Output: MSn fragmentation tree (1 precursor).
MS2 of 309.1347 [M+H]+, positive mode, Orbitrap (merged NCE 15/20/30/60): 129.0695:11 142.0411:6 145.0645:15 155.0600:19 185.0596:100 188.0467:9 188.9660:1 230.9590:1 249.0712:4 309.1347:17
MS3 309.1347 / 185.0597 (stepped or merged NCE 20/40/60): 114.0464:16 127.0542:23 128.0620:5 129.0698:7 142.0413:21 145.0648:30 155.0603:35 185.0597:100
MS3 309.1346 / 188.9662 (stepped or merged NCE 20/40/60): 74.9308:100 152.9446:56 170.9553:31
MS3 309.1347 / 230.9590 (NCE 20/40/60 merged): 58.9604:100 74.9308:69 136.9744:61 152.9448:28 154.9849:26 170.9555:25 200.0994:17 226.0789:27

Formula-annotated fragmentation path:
C17H17N4O2+, minus C5H8N4 gives C12H9O2+
1. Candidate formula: C17H16N4O2
2. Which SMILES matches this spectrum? COc1cc2ccccc2cc1C(=O)N1CC(n2nccn2)C1
